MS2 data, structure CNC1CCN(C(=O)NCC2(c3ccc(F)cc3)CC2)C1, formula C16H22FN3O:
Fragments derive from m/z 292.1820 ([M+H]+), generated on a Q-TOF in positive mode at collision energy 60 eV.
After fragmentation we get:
68.0502 7 C4H6N+
69.0577 5 C4H7N+
70.0656 23 C4H8N+
71.0608 6 C3H7N2+
73.0764 7 C3H9N2+
75.0241 10
82.0658 7 C5H8N+
83.0297 9
84.0813 31 C5H10N+
95.0292 4 C6H4F+
99.0557 84 C4H7N2O+
101.0389 53 C8H5+
109.0451 100 C7H6F+
121.0451 56 C8H6F+
128.0622 7
129.0446 6
129.0701 3 C10H9+
133.0453 9 C9H6F+
134.0527 15 C9H7F+
146.0534 4 C10H7F+
CCS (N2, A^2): 162.6
